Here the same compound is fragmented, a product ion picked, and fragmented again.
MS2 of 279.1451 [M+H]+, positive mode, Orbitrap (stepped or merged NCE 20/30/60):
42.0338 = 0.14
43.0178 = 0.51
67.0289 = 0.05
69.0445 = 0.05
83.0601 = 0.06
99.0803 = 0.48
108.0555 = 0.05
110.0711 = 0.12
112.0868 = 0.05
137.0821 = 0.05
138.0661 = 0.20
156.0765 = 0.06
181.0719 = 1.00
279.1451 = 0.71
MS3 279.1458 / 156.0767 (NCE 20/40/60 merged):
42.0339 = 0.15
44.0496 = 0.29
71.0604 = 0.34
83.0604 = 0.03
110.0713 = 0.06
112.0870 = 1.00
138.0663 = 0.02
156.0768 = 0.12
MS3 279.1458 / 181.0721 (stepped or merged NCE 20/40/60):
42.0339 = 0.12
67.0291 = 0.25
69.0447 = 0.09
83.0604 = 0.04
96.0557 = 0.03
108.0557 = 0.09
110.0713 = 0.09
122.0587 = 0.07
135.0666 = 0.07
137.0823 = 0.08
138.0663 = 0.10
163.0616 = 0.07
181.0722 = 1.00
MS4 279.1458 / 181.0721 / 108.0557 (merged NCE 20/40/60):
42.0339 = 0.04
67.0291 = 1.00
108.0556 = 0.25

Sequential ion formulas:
C13H19N4O3+, minus C6H10O gives C7H9N4O2+
Neutral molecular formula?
C13H18N4O3
Chemical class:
Purines and purine derivatives
Molecular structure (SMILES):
c1(=O)n(CCCCC(C)=O)c(=O)c2c(ncn2C)n1C
Title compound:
pentoxifylline
